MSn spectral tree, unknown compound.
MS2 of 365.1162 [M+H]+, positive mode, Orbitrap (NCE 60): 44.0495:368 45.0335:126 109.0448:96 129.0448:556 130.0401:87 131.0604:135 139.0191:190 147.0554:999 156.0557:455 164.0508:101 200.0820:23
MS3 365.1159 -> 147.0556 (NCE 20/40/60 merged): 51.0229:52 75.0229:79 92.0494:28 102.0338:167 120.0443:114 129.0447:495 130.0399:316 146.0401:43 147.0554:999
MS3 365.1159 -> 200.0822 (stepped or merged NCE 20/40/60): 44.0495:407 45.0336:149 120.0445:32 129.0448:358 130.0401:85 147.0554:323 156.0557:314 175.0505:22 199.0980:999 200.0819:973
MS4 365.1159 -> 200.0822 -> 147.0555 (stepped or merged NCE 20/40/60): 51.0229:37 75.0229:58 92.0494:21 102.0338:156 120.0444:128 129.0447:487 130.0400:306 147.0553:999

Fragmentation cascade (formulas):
C18H14FN6O2+ -(C7H4FN3O)-> C11H10N3O+ -(C3H3N)-> C8H7N2O+
Neutral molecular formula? C18H13FN6O2
Give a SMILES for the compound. O=C(NCCn1nnc2ccc(F)cc2c1=O)c1cnc2ccccc2n1
